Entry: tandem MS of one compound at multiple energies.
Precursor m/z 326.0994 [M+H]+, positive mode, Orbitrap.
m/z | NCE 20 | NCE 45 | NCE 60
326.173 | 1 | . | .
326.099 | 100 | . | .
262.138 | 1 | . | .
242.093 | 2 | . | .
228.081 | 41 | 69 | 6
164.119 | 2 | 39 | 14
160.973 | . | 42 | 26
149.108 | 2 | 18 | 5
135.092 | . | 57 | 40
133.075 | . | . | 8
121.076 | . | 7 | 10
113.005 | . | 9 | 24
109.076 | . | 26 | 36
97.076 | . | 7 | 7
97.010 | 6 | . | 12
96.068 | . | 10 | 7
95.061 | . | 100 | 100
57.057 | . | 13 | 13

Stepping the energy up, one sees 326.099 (C14H20N3O2S2+) lose its lead to 95.061 (C5H7N2+).
Assign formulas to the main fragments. 228.081 C9H14N3O2S+; 164.119 C9H14N3+; 160.973 C5H5O2S2+; 149.108 C9H13N2+; 135.092 C8H11N2+; 109.076 C6H9N2+; 97.010 C5H5S+; 95.061 C5H7N2+. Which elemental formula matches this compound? C14H19N3O2S2. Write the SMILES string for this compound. Cc1ccc(S(=O)(=O)N2CCCC(c3ccn(C)n3)C2)s1.
